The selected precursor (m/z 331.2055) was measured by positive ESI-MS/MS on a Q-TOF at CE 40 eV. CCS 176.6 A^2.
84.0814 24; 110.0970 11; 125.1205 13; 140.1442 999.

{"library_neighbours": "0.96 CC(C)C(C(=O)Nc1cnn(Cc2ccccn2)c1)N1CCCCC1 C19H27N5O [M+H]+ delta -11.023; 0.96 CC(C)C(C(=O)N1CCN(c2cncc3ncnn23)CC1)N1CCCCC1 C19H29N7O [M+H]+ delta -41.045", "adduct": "[M+H]+", "candidate_formulas": "C14H24F2N6O (+0.8 ppm), C16H30N2O3S (+1.5 ppm), C14H27FN6S (-6.0 ppm), C18H31ClO3 (+6.2 ppm), C18H28F2O3 (-7.4 ppm); 22 CHNOPSFCl formulas within 10 ppm", "formula": "C16H30N2O3S", "fragments": "140.1442 C9H18N+", "smiles": "CC(C)C(C(=O)NCC1CCCCS1(=O)=O)N1CCCCC1"}
